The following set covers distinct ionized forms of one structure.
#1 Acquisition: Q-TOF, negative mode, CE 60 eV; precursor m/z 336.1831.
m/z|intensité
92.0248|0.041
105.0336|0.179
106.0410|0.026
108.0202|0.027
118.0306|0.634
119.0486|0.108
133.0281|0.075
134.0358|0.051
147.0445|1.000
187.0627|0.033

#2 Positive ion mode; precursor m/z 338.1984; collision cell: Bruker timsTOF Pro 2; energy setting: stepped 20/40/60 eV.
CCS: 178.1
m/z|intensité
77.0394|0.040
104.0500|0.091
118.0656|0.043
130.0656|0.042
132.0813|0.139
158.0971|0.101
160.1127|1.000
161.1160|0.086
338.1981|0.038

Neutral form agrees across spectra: 337.1904 from 336.1831 as [M-H]-; 337.1911 from 338.1984 as [M+H]+.
- What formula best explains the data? C19H23N5O
- MS2 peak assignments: from the [M+H]+ precursor, 160.1127 C11H14N+, 158.0971 C11H12N+, 132.0813 C9H10N+, 118.0656 C8H8N+, 104.0500 C7H6N+
- Resolved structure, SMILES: CN(Cc1cc(=O)n2nccc2[nH]1)C1CCCN(c2ccccc2)C1
